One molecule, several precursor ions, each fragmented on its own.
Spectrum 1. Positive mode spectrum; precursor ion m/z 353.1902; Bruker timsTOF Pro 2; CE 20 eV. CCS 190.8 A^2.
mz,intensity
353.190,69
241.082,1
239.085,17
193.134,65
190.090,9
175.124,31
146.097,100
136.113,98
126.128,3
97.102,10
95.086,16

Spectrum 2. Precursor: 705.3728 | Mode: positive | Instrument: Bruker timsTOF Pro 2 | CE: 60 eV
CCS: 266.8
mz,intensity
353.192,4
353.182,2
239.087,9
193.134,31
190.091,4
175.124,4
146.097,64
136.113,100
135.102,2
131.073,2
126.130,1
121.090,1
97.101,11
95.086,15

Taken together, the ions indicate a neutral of 352.1829 from 353.1902 as [M+H]+, 352.1828 from 705.3728 as [2M+H]+.
Elemental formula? C18H28N2O3S
Main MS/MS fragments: from the [2M+H]+ precursor, 193.134 C11H17N2O+; 146.097 C10H12N+; 136.113 C9H14N+; 97.101 C7H13+; 95.086 C7H11+
Proper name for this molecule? 2-(cyclohexylmethanesulfonamido)-N-(2,4,6-trimethylphenyl)acetamide
Candidate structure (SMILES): Cc1cc(C)c(NC(=O)CNS(=O)(=O)CC2CCCCC2)c(C)c1
